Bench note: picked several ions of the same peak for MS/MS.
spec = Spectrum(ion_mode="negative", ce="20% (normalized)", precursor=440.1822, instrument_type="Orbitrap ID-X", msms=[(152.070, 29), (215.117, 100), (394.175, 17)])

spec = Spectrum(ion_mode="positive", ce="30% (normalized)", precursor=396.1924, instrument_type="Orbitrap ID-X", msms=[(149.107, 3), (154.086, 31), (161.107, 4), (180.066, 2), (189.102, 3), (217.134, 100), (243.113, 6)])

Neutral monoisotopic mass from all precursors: 395.1840 from 440.1822 as [M+HCOO]-; 395.1851 from 396.1924 as [M+H]+.
1. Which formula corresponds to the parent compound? C22H25N3O4
2. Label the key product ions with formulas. from the [M+H]+ precursor, 243.113 C14H15N2O2+, 217.134 C13H17N2O+, 161.107 C10H13N2+, 154.086 C8H12NO2+
3. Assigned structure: COc1cc(NC(=O)Nc2ccc3c(c2)CCCN3C(=O)C2CC2)cc(OC)c1
